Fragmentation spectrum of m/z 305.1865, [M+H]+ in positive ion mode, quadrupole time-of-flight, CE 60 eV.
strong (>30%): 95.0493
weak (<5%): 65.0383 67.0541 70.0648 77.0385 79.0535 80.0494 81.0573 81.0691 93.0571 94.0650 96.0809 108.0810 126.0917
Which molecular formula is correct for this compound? C17H24N2O3
Which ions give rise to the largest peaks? 95.0493 C6H7O+; 93.0571 C6H7N+; 79.0535 C6H7+; 77.0385 C6H5+; 67.0541 C5H7+
To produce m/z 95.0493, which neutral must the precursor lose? C11H18N2O2
Compound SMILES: Cc1ccc(CN(C(=O)CN2CC(O)C3(CC3)C2)C2CC2)o1
